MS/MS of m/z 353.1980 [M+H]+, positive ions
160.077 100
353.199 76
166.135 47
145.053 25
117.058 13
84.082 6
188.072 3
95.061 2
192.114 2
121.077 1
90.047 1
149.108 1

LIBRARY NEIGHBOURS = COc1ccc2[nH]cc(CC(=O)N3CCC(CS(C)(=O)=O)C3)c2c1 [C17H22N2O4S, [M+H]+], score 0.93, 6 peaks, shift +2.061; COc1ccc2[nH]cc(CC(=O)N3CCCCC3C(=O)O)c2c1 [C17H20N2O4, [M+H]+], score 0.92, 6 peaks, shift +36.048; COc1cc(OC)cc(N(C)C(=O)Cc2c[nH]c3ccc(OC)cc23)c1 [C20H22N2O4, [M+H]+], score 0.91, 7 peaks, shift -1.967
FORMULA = C20H24N4O2
FRAGMENTS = 166.135 C9H16N3+, 160.077 C10H10NO+, 117.058 C8H7N+, 84.082 C5H10N+
RDBE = 11
SMILES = COc1ccc2[nH]cc(CC(=O)N3CCC(c4ccnn4C)CC3)c2c1
INSTRUMENT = Bruker timsTOF Pro 2
COLLISION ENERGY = stepped 20/40/60 eV
CCS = 175.9
